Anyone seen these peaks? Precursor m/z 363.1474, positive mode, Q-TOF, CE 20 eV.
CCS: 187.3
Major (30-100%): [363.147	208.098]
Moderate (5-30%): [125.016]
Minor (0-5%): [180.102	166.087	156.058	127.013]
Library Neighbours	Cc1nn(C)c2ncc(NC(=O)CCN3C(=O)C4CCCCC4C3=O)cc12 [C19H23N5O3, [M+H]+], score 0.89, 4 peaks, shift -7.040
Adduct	[M+H]+
Candidate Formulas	C14H20F2N4O5 (-0.1 ppm), C19H23ClN2O3 (+1.1 ppm), C13H18N10OS (+4.3 ppm), C10H22N10OS2 (-5.0 ppm); 97 CHNOPSFCl formulas within 10 ppm
Formula	C19H23ClN2O3
Precursor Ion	C19H24ClN2O3+
Fragments	208.098 C11H14NO3+, 166.087 C9H12NO2+, 156.058 C8H11ClN+, 125.016 C7H6Cl+
Rdbe	9
Smiles	CN(Cc1cccc(Cl)c1)C(=O)CCN1C(=O)C2CCCCC2C1=O
